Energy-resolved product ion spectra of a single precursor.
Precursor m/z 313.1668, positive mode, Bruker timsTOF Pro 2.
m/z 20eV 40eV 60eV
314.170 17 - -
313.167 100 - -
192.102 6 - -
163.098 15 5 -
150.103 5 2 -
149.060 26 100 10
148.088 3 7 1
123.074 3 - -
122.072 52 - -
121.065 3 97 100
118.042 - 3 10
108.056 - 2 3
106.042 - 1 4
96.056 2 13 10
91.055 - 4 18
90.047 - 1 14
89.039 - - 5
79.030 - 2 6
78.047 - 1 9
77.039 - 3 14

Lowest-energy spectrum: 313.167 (C17H21N4O2+) on top. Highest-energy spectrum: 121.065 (C8H9O+) on top.
Determine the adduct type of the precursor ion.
[M+H]+
List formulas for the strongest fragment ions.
163.098 C8H11N4+, 149.060 C9H9O2+, 122.072 C6H8N3+, 121.065 C8H9O+, 96.056 C4H6N3+, 91.055 C7H7+, 90.047 C7H6+, 77.039 C6H5+
State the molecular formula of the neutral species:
C17H20N4O2
Suggested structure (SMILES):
C1CN(Cc2ccc(C(=O)OC)cc2)CCN1c1ncccn1
What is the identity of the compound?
methyl 4-{[4-(pyrimidin-2-yl)piperazin-1-yl]methyl}benzoate
